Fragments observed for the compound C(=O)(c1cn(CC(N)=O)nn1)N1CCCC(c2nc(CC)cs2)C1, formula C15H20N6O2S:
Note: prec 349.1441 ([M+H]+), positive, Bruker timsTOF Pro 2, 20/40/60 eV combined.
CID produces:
{"peaks": [[127.048, 21], [140.053, 38, "C7H10NS+"], [168.084, 41, "C9H14NS+"], [180.083, 18, "C10H14NS+"], [195.095, 19, "C10H15N2S+"], [197.111, 49, "C10H17N2S+"], [321.138, 51], [349.145, 100, "C15H21N6O2S+"]]}
